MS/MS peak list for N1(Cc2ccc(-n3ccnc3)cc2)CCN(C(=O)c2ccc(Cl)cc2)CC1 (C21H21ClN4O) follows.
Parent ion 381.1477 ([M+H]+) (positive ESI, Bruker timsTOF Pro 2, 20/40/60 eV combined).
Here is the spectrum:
• 157.0768 (I=100.0) C10H9N2+
• 158.0841 (I=66.0) C10H10N2+
• 381.1480 (I=48.0) C21H22ClN4O+
• 130.0658 (I=19.1) C9H8N+
• 90.0469 (I=4.4) C7H6+
• 138.9953 (I=3.8) C7H4ClO+
• 145.0765 (I=3.2) C9H9N2+
• 103.0548 (I=2.3) C8H7+
• 89.0389 (I=2.1) C7H5+
Collision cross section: 207.6
